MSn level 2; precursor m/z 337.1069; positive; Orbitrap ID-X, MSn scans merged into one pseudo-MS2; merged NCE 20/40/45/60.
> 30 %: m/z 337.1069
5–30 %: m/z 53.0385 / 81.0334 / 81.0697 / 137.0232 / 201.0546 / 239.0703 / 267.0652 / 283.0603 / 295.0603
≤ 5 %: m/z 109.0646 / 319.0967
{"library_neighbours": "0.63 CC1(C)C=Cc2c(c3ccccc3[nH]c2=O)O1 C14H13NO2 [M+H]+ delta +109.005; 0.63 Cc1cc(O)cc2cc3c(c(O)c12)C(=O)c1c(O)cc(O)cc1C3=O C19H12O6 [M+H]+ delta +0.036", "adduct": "[M+H]+", "neutral_mass": "336.0998", "candidate_formulas": "C20H16O5 (-0.4 ppm), C10H20ClF3N4OS (-0.7 ppm), C15H25ClO2S2 (+3.5 ppm); 46 CHNOPSFCl formulas within 5 ppm", "formula": "C20H16O5", "fragments": "295.0603 C17H11O5+; 267.0652 C16H11O4+; 81.0334 C5H5O+", "class": "Phenylpropanoids and polyketides > Isoflavonoids", "np_class": "Shikimates and Phenylpropanoids; Isoflavonoids; Isoflavones", "smiles": "CC1(C)C=Cc2c(ccc(-c3coc4cc(O)ccc4c3=O)c2O)O1", "name": "Glabrone", "reported_from": "Glycyrrhiza glabra, Glycyrrhiza uralensis, Glycyrrhiza inflata"}
